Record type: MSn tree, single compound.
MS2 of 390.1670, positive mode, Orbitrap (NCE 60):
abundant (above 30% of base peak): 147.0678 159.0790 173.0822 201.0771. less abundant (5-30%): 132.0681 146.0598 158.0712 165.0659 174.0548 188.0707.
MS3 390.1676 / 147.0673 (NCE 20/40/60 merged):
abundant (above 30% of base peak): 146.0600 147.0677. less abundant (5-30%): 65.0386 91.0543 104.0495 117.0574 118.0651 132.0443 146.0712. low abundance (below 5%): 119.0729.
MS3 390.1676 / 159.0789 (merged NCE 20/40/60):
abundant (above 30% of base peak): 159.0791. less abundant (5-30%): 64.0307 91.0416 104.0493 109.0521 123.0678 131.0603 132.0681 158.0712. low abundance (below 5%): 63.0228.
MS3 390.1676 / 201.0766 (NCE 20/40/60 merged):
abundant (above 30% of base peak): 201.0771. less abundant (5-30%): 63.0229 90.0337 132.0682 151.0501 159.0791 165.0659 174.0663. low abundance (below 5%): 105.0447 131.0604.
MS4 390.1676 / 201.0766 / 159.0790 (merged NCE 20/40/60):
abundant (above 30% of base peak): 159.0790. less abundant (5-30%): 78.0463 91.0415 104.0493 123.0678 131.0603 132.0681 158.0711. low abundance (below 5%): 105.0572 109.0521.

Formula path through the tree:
C20H20N7O2+, minus C11H11N4O2 gives C9H9N3+
C20H20N7O2+, minus C10H11N3O gives C10H9N4O+, minus CNO gives C9H9N3+
Q: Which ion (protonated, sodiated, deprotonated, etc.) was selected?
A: [M+H]+
Q: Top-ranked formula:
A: C20H19N7O2
Q: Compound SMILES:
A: COc1ccc(-n2nnc(C(=O)NCc3ccnc(-n4ccnc4)c3)c2C)cc1
